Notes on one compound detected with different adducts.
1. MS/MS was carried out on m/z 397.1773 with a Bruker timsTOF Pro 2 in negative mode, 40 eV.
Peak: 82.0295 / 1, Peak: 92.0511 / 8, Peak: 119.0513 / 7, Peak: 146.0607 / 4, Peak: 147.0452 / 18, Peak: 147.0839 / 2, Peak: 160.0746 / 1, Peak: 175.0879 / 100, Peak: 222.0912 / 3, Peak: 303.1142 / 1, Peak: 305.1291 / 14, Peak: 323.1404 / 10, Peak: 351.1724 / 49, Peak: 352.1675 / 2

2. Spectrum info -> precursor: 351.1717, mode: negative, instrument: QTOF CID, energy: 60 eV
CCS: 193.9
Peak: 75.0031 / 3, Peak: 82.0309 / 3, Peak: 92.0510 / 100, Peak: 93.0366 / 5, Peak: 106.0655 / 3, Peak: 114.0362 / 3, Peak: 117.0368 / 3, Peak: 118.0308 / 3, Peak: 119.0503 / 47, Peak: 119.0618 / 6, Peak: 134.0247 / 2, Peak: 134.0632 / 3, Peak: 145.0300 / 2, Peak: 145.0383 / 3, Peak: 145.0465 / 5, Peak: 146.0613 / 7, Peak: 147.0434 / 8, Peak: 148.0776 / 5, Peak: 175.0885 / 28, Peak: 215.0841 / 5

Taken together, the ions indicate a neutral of 352.1791 from 397.1773 as [M+HCOO]-; 352.1790 from 351.1717 as [M-H]-.
Formula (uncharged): C21H24N2O3
Fragment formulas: from the [M+HCOO]- precursor, 351.1724 C21H23N2O3-, 323.1404 C19H19N2O3-, 305.1291 C19H17N2O2-, 175.0879 C10H11N2O-, 147.0452 C9H7O2-
Canonical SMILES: CCOc1ccccc1CCC(=O)Nc1cccc(C(=O)NC2CC2)c1
